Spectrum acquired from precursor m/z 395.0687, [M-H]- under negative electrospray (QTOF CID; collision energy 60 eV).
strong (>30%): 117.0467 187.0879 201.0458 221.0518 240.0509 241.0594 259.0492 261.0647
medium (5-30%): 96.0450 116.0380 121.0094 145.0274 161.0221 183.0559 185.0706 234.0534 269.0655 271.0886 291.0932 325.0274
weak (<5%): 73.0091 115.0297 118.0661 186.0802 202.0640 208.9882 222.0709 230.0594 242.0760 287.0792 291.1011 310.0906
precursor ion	C18H14F3N2O3S-
fragments	187.0879 C11H11N2O-; 186.0802 C11H10N2O-; 185.0706 C11H9N2O-; 145.0274 C7H4F3-; 96.0450 C5H6NO-
formula	C18H15F3N2O3S
smiles	Cc1nc(-c2cccc(NS(=O)(=O)c3ccc(C(F)(F)F)cc3)c2)oc1C
